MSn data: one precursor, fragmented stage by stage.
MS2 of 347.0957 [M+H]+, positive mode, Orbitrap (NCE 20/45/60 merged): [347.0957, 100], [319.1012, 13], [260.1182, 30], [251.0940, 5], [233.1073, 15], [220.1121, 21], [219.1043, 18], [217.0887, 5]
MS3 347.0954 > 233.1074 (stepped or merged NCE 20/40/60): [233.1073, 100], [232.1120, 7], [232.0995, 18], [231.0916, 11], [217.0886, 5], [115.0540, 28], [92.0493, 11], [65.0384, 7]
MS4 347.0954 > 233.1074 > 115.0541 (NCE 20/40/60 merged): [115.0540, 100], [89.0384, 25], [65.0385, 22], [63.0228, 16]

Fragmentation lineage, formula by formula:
C19H15N4OS+ -(C3H2N2OS)-> C16H13N2+
Question: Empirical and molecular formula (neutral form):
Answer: C19H14N4OS
Question: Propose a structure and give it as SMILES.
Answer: c1c(-c2ccccc2C)nc2ccccc2c1C(=O)Nc1nncs1
